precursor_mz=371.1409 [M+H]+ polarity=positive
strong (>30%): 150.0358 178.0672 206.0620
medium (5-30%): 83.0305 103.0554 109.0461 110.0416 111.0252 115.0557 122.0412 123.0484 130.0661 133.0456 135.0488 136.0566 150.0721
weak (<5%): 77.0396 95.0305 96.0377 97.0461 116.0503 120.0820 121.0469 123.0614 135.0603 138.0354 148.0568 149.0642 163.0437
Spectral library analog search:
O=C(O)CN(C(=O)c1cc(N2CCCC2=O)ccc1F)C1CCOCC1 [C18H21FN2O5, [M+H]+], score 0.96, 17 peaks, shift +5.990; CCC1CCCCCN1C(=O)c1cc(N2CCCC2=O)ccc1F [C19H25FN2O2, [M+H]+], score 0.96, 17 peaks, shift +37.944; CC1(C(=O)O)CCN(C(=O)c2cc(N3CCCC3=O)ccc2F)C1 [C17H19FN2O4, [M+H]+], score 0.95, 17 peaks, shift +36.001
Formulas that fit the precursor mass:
C20H19FN2O4 (+2.0 ppm), C14H28FN2O2PS2 (+6.0 ppm), C10H23ClN8O3S (+9.2 ppm); 105 CHNOPSFCl formulas within 10 ppm
Assigned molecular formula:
C20H19FN2O4
Which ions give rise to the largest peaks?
206.0620 C11H9FNO2+, 178.0672 C10H9FNO+, 150.0358 C8H5FNO+, 122.0412 C7H5FN+, 109.0461 C7H6F+
Can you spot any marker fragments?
109.0461 = fluorobenzyl
What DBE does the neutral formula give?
12
Deduced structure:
O=C(NC(Cc1ccccc1)C(=O)O)c1cc(N2CCCC2=O)ccc1F
Instrument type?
Bruker timsTOF Pro 2
Energy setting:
60 eV
CCS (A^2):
184.5
